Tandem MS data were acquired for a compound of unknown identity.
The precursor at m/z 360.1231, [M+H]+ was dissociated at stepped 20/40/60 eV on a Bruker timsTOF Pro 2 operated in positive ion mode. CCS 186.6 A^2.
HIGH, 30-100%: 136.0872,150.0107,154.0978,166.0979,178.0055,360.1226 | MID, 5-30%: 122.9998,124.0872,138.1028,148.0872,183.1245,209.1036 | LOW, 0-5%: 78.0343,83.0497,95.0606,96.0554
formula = C17H18ClN5O2
smiles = Cc1nnc(C2OCCC2CNC(=O)c2[nH]c3ccccc3c2Cl)[nH]1
